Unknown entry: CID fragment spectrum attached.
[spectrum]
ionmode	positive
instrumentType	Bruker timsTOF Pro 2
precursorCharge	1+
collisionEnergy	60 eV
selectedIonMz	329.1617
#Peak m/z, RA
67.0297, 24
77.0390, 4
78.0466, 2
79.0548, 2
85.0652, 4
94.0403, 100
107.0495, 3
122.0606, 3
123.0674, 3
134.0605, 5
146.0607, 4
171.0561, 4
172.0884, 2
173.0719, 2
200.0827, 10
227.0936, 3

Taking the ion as [M+H]+, the neutral mass is 329.1617 - 1.0073 = 328.1544 Da.
My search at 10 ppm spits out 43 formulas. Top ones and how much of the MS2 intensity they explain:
C14H21FN4O4 -0.8 ppm, 100%
C17H20N4O3 +2.7 ppm, 100%
C10H17FN10O2 +7.4 ppm, 100%
Parsimony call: C17H20N4O3 (+2.7 ppm, RDBE 10) beats C14H21FN4O4, which covers the fragments equally but needs more heteroatom kinds.
How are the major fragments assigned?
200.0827 C11H10N3O+, loss of C6H11NO2
146.0607 C9H8NO+, loss of C8H13N3O2
134.0605 C8H8NO+, loss of C9H13N3O2
94.0403 C4H4N3+, loss of C13H17NO3
85.0652 C5H9O+, loss of C12H12N4O2
Candidate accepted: Cc1ccc(NC(=O)c2nccnc2N)c(OCC2CCCO2)c1, C17H20N4O3.
Note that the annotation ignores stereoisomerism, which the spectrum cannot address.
